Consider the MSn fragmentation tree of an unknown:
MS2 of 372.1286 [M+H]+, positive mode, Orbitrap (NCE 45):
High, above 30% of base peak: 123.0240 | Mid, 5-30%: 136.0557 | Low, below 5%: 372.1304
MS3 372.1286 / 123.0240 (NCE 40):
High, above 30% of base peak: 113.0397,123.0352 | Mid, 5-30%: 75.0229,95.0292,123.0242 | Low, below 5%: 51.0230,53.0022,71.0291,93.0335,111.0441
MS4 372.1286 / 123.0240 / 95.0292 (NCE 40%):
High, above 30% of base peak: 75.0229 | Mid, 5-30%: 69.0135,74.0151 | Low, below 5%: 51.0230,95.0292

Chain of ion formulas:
C18H19FN5OS+, minus C11H15N5S gives C7H4FO+, minus CO gives C6H4F+
1. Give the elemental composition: C18H18FN5OS
2. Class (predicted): Benzoic acids and derivatives
3. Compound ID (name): FITM
4. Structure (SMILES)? CC(C)Nc1cc(-c2csc(N(C)C(=O)c3ccc(F)cc3)n2)ncn1
